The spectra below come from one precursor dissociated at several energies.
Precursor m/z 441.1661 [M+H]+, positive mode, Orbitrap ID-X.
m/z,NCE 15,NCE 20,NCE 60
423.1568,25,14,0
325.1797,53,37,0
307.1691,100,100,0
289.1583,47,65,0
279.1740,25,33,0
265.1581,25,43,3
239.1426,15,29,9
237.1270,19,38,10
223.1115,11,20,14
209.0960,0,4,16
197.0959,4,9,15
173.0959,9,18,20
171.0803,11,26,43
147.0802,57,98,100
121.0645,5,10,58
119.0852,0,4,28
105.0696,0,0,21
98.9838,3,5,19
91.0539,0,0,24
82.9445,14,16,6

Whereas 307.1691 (C21H23O2+) is the most intense fragment under gentle conditions, 147.0802 (C10H11O+) prevails under harsh ones.
MS2 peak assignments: 423.1568 C21H28O7P+, 325.1797 C21H25O3+, 307.1691 C21H23O2+, 289.1583 C21H21O+, 279.1740 C20H23O+, 265.1581 C19H21O+, 239.1426 C17H19O+, 237.1270 C17H17O+
Formula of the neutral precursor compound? C21H29O8P
Chemical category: Steroids and steroid derivatives / Pregnane steroids
Suggested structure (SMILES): CC12C=CC(=O)C=C1CCC1C2C(O)CC2(C)C1CCC2(O)C(=O)COP(=O)(O)O
Library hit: Prednisolone phosphate
